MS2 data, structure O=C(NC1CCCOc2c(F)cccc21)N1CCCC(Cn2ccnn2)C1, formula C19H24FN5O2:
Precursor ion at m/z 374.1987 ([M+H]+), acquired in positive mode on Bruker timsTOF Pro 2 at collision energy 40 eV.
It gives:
mass	rel_int	Ion
193.1093	100
165.0717	72	C10H10FO+
141.1031	27	C7H13N2O+
98.0973	17	C6H12N+
145.0657	17
117.0706	12
109.0455	11	C7H6F+
CCS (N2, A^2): 185.0
